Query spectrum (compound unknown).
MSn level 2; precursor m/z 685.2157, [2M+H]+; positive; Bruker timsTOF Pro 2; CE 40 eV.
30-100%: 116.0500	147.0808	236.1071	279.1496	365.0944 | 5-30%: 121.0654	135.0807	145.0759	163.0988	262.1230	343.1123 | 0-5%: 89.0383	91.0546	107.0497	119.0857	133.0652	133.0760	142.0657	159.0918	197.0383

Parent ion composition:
C36H37N4O6S2+
What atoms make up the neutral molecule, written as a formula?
C18H18N2O3S
Rings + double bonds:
11
Assigned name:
1-(3-cyanophenyl)-N-{[(2S,3R)-3-methyl-2,3-dihydro-1-benzofuran-2-yl]methyl}methanesulfonamide
2D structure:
CC1c2ccccc2OC1CNS(=O)(=O)Cc1cccc(C#N)c1
